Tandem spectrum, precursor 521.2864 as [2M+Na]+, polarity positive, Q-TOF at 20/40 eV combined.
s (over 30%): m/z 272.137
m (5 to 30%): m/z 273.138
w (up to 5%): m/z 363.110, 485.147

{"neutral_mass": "249.1477", "formula": "C13H19N3O2"}
